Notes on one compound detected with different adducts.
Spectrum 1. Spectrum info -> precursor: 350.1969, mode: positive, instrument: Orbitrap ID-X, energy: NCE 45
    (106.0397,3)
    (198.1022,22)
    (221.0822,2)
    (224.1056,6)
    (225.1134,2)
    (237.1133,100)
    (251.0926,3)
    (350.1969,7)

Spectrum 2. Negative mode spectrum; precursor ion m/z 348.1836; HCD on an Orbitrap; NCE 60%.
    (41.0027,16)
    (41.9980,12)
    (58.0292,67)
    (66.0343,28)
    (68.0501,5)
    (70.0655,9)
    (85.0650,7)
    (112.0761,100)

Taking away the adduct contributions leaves 349.1896 from 350.1969 as [M+H]+, 349.1909 from 348.1836 as [M-H]-.
1. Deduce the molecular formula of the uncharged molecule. C20H23N5O
2. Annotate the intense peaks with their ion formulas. from the [M+H]+ precursor, 237.1133 C14H13N4+
3. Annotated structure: Cc1ccc(-c2nc3cnccn3c2NCCC(=O)NCC2CC2)cc1
4. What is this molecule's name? N-(CYCLOPROPYLMETHYL)-3-{[2-(4-METHYLPHENYL)IMIDAZO[1,2-A]PYRAZIN-3-YL]AMINO}PROPANAMIDE
